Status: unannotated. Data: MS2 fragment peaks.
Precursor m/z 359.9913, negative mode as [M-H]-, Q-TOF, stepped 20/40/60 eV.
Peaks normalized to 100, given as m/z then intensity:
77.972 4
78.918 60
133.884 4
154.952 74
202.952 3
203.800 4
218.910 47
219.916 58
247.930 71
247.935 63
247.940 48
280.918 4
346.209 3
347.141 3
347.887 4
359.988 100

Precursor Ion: C13H15BrNO4S-
Formula: C13H16BrNO4S
Smiles: c1cc(C(=O)O)cc(Br)c1S(=O)(=O)N(C)C(C)C1CC1
Name: 3-bromo-4-[(1-cyclopropylethyl)(methyl)sulfamoyl]benzoic acid
